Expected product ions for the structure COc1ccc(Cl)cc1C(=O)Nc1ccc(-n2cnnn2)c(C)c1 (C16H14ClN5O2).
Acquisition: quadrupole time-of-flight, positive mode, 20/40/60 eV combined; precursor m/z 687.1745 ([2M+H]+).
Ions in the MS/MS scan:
119.0605:25 133.0657:34 169.0053:100[C8H6ClO2+]
Ion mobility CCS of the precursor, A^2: 258.6
